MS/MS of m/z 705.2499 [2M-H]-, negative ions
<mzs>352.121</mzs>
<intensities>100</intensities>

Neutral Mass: 353.1288
Formula: C18H16FN5O2
Fragments: 352.121 C18H15FN5O2-
Instrument: Bruker timsTOF Pro 2
Collision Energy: 40 eV
Ccs: 260.6
